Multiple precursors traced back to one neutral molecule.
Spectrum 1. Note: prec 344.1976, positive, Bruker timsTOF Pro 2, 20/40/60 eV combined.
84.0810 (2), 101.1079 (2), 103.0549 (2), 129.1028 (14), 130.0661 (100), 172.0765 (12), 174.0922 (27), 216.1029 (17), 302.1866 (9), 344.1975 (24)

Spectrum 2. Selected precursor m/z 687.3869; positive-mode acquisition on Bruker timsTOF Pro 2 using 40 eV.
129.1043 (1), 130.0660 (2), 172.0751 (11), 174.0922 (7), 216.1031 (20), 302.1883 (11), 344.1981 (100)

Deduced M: 343.1903 from 344.1976 as [M+H]+, 343.1898 from 687.3869 as [2M+H]+.
Top-ranked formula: C19H25N3O3. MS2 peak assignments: from the [M+H]+ precursor, 216.1029 C13H14NO2+; 174.0922 C11H12NO+; 172.0765 C11H10NO+; 130.0661 C9H8N+; 129.1028 C6H13N2O+. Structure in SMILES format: CC(=O)N1CC(CCC(=O)N2CC(=O)NCC2(C)C)c2ccccc21.
